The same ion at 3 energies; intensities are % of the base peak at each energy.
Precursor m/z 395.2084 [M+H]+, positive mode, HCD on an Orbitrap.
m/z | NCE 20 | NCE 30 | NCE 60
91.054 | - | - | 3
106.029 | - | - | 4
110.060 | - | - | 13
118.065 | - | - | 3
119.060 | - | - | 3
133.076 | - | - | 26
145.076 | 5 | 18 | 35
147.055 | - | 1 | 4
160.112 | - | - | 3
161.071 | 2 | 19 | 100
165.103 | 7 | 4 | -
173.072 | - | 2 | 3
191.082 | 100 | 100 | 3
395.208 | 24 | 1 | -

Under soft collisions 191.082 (C10H11N2O2+) leads; under hard collisions 161.071 (C9H9N2O+) leads.
Q: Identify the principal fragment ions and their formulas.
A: 191.082 C10H11N2O2+; 161.071 C9H9N2O+; 145.076 C9H9N2+; 133.076 C8H9N2+; 110.060 C6H8NO+
Q: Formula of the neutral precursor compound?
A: C22H26N4O3
Q: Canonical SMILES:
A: Cc1ccc(N2CCCC(NC(=O)c3cccnc3N3CCOCC3)C2=O)cc1
